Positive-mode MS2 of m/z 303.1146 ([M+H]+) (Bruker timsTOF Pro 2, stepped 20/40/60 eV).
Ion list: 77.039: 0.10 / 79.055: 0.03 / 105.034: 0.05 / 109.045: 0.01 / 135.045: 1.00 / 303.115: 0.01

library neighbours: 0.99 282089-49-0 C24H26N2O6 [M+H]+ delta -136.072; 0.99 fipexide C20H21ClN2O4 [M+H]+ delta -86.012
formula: C16H15FN2O3
fragments: 105.034 C7H5O+
groups: urea; benzene ring; aryl fluoride
name: 3-[(1,3-dioxaindan-5-yl)methyl]-1-[(4-fluorophenyl)methyl]urea
smiles: O=C(NCc1ccc(F)cc1)NCc1ccc2c(c1)OCO2
